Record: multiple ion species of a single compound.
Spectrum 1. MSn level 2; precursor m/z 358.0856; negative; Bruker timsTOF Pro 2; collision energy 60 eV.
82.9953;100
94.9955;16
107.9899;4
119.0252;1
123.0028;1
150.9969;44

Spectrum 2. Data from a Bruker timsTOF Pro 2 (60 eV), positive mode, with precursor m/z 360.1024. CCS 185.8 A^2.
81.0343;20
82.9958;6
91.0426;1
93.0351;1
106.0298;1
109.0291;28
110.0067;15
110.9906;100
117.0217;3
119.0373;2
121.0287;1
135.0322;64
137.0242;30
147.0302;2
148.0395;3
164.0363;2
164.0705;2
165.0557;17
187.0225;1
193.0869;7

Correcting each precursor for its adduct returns 359.0929 from 358.0856 as [M-H]-; 359.0951 from 360.1024 as [M+H]+.
1. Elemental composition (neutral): C17H17N3O4S
2. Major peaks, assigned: from the [M+H]+ precursor, 110.9906 C5H3OS+, 110.0067 C5H4NS+, 82.9958 C4H3S+
3. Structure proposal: CCOc1ccc(-c2nonc2NC(=O)c2cccs2)cc1OCC
4. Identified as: N-[4-(3,4-diethoxyphenyl)-1,2,5-oxadiazol-3-yl]thiophene-2-carboxamide
